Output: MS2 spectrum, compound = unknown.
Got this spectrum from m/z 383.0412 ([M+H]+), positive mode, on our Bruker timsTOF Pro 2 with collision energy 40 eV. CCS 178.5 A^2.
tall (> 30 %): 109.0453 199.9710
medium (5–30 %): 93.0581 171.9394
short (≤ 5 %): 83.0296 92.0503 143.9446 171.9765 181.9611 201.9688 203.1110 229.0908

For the [M+H]+ case the neutral comes to 383.0412 - 1.0073 = 382.0339 Da.
Allowing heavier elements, C16H16BrFN2O3 fits at +2.9 ppm (RDBE 9).
What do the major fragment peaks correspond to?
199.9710 C7H7BrNO+, loss of C9H10FNO2
171.9394 C5H3BrNO+, loss of C11H14FNO2
109.0453 C7H6F+, loss of C9H11BrN2O3; fluorobenzyl
Substructure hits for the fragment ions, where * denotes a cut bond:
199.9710 *C(=O)c1cc(Br)cn1CC
171.9394 *C(=O)c1cc(Br)cn1*
109.0453 *Cc1ccc(F)cc1
Result: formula C16H16BrFN2O3, SMILES CCn1cc(Br)cc1C(=O)N(CC(=O)O)Cc1ccc(F)cc1
